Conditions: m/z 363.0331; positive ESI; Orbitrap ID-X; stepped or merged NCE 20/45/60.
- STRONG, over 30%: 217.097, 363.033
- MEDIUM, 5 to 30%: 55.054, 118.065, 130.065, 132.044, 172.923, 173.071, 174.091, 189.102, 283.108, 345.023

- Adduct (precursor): [M+H]+
- What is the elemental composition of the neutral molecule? C16H15BrN2O3
- Molecular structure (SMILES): O=C(Nc1cccc(N2CCCCC2=O)c1)c1ccc(Br)o1
